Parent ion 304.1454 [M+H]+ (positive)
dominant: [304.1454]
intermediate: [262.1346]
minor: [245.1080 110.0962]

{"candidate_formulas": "C16H18FN3O2 (-0.6 ppm), C8H20ClF2N7O (-1.5 ppm), C11H19ClFN7 (+2.2 ppm); 15 CHNOPSFCl formulas within 5 ppm", "formula": "C16H18FN3O2", "groups": "amide, benzene ring, pyrrolidine, aryl fluoride", "smiles": "N1(c2nc3ccc(F)cc3o2)C(C)CC2CN(C(C)=O)CC21", "name": "1-[1-(6-fluoro-1,3-benzoxazol-2-yl)-2-methyl-octahydropyrrolo[2,3-c]pyrrol-5-yl]ethan-1-one", "instrument": "Orbitrap ID-X", "collision_energy": "NCE 20"}
